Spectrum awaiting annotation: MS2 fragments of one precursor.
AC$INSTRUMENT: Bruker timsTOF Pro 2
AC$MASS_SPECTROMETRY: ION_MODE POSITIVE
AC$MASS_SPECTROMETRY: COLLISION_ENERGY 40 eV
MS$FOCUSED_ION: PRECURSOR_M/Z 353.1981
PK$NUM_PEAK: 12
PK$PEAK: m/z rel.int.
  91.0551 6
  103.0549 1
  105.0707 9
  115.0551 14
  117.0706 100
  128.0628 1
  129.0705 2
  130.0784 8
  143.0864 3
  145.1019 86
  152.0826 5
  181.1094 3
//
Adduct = [M+H]+
Precursor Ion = C20H25N4O2+
Fragments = 145.1019 C11H13+; 117.0706 C9H9+; 115.0551 C9H7+
Formula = C20H24N4O2
Rdbe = 11
Smiles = Cc1ccccc1C1(C(=O)N2CCC(c3cc(O)nc(N)n3)C2)CCC1
